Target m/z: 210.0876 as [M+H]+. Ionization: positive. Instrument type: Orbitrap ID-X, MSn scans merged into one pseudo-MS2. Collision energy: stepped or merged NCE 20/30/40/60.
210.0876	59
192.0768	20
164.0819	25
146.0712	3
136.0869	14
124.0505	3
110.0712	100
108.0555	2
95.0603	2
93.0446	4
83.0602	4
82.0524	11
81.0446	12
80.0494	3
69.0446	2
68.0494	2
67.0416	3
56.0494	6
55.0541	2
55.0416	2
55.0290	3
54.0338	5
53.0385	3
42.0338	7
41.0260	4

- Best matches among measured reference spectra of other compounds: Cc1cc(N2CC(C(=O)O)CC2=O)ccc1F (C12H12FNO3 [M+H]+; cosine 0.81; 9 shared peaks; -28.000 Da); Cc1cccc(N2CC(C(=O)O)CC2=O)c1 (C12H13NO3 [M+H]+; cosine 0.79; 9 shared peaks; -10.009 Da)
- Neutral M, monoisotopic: 209.0800
- Possible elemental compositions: C9H11N3O3 (+1.4 ppm), C7H13F2N3S (+2.4 ppm), C6H12FN3O4 (-4.1 ppm)
- Which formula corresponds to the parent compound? C9H11N3O3
- Structure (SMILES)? c1cn(C)nc1N1CC(C(=O)O)CC1=O
